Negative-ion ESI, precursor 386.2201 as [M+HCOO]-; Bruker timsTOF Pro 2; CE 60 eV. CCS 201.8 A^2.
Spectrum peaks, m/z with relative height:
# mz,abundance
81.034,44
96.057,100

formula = C19H27N5O
fragments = 96.057 C4H6N3-
groups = urea, benzene ring
smiles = CCc1nncn1CCNC(=O)NC(C)c1ccc2c(c1)CCCC2
name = 3-[2-(3-ethyl-4H-1,2,4-triazol-4-yl)ethyl]-1-[1-(5,6,7,8-tetrahydronaphthalen-2-yl)ethyl]urea
